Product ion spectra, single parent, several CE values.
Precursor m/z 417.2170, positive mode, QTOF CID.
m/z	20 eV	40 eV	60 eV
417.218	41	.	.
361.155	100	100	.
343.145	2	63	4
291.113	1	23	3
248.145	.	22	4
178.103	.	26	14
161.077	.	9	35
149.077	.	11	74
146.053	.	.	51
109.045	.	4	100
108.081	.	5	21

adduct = [M+H]+
fragments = 361.155 C17H21F4N2O2+; 343.145 C17H19F4N2O+; 149.077 C10H10F+
formula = C21H28F4N2O2
smiles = CC(C)(C)OC1CC(N2CCC(c3ccc(F)cc3)C(NC(=O)C(F)(F)F)C2)C1
